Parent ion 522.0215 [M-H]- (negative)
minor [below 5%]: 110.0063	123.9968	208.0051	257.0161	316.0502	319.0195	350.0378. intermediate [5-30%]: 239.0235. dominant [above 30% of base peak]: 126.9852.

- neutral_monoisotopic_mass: 523.0290
- Molecular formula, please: C19H17N5O7S3
- MS2 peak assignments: 110.0063 C5H4NS-
- Give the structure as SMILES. CON=C(C(=O)NC1C(=O)N2C(C(=O)O)=C(CSC(=O)c3ccco3)CSC12)c1csc(N)n1
- Title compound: Ceftiofur
- Instrument: Orbitrap ID-X
- Which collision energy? 20% (normalized)
